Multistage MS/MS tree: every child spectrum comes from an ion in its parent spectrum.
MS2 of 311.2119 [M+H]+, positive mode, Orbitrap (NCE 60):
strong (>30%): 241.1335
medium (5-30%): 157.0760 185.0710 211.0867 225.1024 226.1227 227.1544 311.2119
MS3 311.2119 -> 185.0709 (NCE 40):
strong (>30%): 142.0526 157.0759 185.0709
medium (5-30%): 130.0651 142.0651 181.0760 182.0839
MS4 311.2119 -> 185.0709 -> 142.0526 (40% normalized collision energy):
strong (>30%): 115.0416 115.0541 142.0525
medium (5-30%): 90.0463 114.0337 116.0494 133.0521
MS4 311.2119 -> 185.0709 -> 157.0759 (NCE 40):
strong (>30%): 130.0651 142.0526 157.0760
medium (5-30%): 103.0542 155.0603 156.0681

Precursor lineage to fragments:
C20H27N2O+ -(C9H18)-> C11H9N2O+ -(C2H3O)-> C9H6N2+
C20H27N2O+ -(C9H18)-> C11H9N2O+ -(CO)-> C10H9N2+
Elemental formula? C20H26N2O
SMILES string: CCCCCNc1c2c(nc3ccccc13)CC(C)(C)CC2=O
Give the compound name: 3,3-dimethyl-9-(pentylamino)-3,4-dihydro-1(2H)-acridinone
